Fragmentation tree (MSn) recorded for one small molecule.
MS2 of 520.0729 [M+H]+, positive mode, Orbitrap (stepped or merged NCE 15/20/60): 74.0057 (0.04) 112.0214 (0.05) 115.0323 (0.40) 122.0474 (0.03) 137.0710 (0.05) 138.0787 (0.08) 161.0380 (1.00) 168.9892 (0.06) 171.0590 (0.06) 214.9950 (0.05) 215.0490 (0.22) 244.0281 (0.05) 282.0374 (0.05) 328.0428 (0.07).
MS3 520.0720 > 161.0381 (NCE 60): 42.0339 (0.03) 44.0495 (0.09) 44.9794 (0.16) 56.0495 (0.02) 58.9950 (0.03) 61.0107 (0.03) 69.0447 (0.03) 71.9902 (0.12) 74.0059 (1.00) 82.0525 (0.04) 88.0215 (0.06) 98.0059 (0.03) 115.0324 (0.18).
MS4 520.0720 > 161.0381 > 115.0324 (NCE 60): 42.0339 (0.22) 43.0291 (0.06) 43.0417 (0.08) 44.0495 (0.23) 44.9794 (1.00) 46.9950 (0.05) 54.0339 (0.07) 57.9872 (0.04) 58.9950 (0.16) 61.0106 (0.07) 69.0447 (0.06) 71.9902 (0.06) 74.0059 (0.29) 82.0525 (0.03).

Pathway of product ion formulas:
C16H22N7O7S3+ -(C11H13N5O5S2)-> C5H9N2O2S+ -(CH2O2)-> C4H7N2S+
1. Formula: C16H21N7O7S3
2. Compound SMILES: COC1(NC(=O)CSCC(N)C(=O)O)C(=O)N2C(C(=O)O)=C(CSc3nnnn3C)CSC21
3. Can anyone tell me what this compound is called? Cefminox
